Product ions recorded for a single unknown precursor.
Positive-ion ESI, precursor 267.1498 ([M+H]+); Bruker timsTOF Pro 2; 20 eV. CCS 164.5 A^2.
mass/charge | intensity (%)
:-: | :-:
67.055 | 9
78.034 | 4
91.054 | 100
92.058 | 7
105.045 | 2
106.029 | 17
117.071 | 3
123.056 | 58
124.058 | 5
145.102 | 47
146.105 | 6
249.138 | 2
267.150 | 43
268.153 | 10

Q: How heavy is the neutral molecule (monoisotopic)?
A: 266.1419
Q: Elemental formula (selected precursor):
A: C17H19N2O+
Q: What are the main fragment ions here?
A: 145.102 C11H13+; 123.056 C6H7N2O+; 106.029 C6H4NO+; 91.054 C7H7+; 67.055 C5H7+
Q: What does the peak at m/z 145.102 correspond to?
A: C11H13+
Q: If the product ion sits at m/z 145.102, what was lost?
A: C6H6N2O
Q: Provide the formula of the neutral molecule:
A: C17H18N2O
Q: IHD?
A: 10
Q: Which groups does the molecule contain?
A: amide, benzene ring, pyridine
Q: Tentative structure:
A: c1ccccc1C1(CNC(=O)c2ccccn2)CCC1
